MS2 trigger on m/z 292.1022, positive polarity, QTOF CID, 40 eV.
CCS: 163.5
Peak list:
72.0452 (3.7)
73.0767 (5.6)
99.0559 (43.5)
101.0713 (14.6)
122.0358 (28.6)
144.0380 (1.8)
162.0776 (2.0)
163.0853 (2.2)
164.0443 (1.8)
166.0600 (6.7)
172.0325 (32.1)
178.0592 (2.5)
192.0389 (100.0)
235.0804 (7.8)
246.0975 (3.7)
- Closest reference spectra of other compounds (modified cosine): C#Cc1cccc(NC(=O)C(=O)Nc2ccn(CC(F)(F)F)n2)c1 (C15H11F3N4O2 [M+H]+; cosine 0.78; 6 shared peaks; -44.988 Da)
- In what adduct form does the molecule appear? [M+H]+
- Predicted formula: C10H12F3N5O2
- Annotate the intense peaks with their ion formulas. 192.0389 C6H5F3N3O+; 101.0713 C4H9N2O+; 99.0559 C4H7N2O+
- In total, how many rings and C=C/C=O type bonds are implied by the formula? 6
- Candidate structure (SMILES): O=C1CN(C(=O)Nc2ccn(CC(F)(F)F)n2)CCN1
